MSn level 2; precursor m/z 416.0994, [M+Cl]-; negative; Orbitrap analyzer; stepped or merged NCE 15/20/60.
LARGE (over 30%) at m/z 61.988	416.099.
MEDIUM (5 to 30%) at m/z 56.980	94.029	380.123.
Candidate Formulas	C18H18F3N3O3 (-0.1 ppm), C12H26ClF2N3O4S (-0.2 ppm), C10H22F3N5O5S (+1.6 ppm), C11H24ClF3N5O2P (-2.2 ppm), C21H17F2N3O2 (+2.9 ppm); 60 CHNOPSFCl formulas within 5 ppm
Formula	C18H18F3N3O3
Fragments	380.123 C18H17F3N3O3-
Neutral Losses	ClH (hydrogen chloride) to 380.123
Smiles	O=C(NCc1ccc(OC(F)(F)F)cc1)c1cncc(N2CCOCC2)c1
